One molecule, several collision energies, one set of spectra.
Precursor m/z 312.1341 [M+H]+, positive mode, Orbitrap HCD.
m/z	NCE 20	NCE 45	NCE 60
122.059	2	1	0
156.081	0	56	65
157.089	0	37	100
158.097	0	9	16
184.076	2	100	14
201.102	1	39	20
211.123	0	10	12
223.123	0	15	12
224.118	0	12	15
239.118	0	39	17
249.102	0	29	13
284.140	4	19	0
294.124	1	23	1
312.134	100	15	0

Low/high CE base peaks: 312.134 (C17H18N3O3+) / 157.089 (C11H11N+).
fragments: 294.124 C17H16N3O2+; 284.140 C16H18N3O2+; 249.102 C16H13N2O+; 239.118 C15H15N2O+; 224.118 C14H14N3+; 223.123 C15H15N2+; 211.123 C14H15N2+; 201.102 C12H13N2O+
formula: C17H17N3O3
smiles: C1(=O)CCC(NC(=O)c2cc(C)nc3ccc(C)cc23)C(=O)N1
